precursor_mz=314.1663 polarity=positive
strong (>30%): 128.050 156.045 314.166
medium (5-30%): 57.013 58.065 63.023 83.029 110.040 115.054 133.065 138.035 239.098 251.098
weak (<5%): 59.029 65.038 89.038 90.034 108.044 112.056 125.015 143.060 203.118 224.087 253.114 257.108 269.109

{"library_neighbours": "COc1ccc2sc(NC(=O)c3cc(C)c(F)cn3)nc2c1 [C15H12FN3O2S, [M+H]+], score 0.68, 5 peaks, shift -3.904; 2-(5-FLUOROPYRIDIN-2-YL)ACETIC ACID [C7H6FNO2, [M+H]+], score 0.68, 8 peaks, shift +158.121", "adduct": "[M+H]+", "neutral_mass": "313.1590", "formula": "C18H20FN3O", "smiles": "CCN1CCc2c(cccc2NC(=O)c2ccc(F)c(C)n2)C1", "instrument": "Orbitrap ID-X, MSn scans merged into one pseudo-MS2", "collision_energy": "merged NCE 20/40/45/60"}
